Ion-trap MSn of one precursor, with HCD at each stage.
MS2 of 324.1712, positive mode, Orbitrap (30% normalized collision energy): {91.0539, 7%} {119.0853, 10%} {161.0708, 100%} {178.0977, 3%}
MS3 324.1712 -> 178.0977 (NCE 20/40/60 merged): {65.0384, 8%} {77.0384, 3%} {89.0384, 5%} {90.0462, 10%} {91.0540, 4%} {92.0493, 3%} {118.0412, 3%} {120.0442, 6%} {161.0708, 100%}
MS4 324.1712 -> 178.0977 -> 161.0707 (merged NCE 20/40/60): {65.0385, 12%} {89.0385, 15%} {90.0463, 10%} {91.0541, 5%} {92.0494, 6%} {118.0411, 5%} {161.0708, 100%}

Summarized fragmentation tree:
C19H22N3O2+ -(C10H10O)-> C9H12N3O+ -(H3N)-> C9H9N2O+
Adduct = [M+H]+
Formula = C19H21N3O2
Smiles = CCC(C(=O)NCc1cc(-c2ccco2)n(C)n1)c1ccccc1
